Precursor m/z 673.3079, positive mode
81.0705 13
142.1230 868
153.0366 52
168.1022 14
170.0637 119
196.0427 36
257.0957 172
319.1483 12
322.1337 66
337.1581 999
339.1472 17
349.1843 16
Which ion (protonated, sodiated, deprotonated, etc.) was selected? [2M+H]+
Best-fit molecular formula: C17H24N2O3S
Top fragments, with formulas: 337.1581 C17H25N2O3S+; 257.0957 C11H17N2O3S+; 196.0427 C9H10NO2S+; 170.0637 C8H12NOS+; 153.0366 C8H9OS+; 142.1230 C8H16NO+
Molecule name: N-[(4-methanesulfinylphenyl)methyl]-6-oxa-9-azaspiro[4.5]decane-9-carboxamide
Putative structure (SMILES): CS(=O)c1ccc(CNC(=O)N2CCOC3(CCCC3)C2)cc1
Instrument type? Bruker timsTOF Pro 2
Energy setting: 40 eV
CCS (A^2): 250.8
